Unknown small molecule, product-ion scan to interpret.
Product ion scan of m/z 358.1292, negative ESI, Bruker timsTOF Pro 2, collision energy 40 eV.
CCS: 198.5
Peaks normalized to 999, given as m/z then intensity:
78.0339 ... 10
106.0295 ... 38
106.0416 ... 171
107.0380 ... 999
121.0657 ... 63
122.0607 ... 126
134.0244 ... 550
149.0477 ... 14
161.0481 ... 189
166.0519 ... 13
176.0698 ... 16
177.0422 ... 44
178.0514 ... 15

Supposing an [M-H]- ion, M works out to 358.1292 + 1.0073 = 359.1365 Da.
Formula: C19H21NO6, -1.1 ppm, RDBE 10 (one of 71 candidates at 10 ppm).
Fragment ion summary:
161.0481 C9H7NO2-, loss of C10H13O4
134.0244 C7H4NO2-, loss of C12H16O4
122.0607 C7H8NO-, loss of C12H12O5
107.0380 C6H5NO-, loss of C13H15O5
106.0416 C7H6O-, loss of C12H14NO5
Fragment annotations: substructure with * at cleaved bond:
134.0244 *Nc1ccc(*)cc1C(=O)O
122.0607 *Nc1ccc(OC)cc1*
106.0416 *c1cccc(OC)c1
So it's COc1cccc(COC(C)C(=O)Nc2ccc(OC)cc2C(=O)O)c1, which fits C19H21NO6.
